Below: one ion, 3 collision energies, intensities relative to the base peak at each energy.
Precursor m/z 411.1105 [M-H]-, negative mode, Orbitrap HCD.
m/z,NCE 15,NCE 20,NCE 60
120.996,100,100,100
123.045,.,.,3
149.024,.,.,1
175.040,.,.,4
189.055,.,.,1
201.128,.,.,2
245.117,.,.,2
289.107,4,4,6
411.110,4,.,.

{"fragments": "120.996 C3H5O3S-", "formula": "C19H24O8S", "class": "Macrolides and analogues", "np_class": "Polyketides; Macrolides", "smiles": "CC1CCCC(SCC(O)C(=O)O)CC(=O)c2c(O)cc(O)cc2CC(=O)O1", "name": "Sumalarin C", "reported_from": "Penicillium sumatraense"}
